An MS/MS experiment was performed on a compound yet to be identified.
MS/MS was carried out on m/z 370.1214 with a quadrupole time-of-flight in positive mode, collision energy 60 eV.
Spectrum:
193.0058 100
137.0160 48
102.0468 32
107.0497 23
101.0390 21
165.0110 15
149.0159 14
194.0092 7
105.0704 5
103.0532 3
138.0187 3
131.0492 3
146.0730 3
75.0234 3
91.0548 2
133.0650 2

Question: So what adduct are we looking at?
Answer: [M+H]+
Question: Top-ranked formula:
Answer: C21H20ClNO3
Question: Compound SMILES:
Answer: Cc1c(C(=O)N2CCC(c3ccc(O)cc3)CC2)oc2ccc(Cl)cc12
